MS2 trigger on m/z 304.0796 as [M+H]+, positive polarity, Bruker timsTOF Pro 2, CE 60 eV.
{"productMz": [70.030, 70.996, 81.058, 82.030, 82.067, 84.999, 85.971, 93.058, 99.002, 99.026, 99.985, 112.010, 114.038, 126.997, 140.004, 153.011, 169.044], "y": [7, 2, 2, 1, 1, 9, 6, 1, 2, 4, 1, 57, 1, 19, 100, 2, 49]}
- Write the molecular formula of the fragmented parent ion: C11H18N3O3S2+
- Key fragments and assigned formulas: 169.044 C7H9N2OS+; 140.004 C5H4N2OS+; 126.997 C4H3N2OS+; 112.010 C4H4N2S+; 85.971 C2NOS+; 84.999 C3H3NS+; 70.030 C3H4NO+
- Candidate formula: C11H17N3O3S2
- Number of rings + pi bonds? 5
- 2D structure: CCCc1cnc(NC(=O)N2CCS(=O)(=O)CC2)s1
- Which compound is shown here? 1,1-dioxo-N-(5-propyl-1,3-thiazol-2-yl)-1lambda6-thiomorpholine-4-carboxamide
